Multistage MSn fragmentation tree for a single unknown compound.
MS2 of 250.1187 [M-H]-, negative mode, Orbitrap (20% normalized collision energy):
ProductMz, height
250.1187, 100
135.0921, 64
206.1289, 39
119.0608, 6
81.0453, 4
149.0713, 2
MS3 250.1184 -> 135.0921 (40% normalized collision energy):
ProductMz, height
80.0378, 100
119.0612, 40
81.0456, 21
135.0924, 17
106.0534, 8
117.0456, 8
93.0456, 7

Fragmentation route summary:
C12H16N3O3- -(C4H5NO3)-> C8H11N2-
Q: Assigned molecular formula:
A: C12H17N3O3
Q: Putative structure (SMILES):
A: O=C1CCC(C(=O)O)C(c2nccn2C)N1CC
